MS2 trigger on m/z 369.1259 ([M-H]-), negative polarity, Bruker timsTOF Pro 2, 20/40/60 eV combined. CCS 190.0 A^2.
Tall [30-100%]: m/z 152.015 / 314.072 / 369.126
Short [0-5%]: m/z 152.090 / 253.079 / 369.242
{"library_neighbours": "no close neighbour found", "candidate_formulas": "C20H19FN2O4 (+0.8 ppm), C14H20FN6O3P (+3.6 ppm), C12H23F5N2O3S (-4.8 ppm), C18H16F2N6O (-5.9 ppm); 106 CHNOPSFCl formulas within 10 ppm", "formula": "C20H19FN2O4", "fragments": "314.072 C16H11FN2O4-, 152.015 C7H3FNO2-", "smiles": "O=C(Nc1cc(F)ccc1OCC1CC1)c1cccc(N2CCOC2=O)c1"}
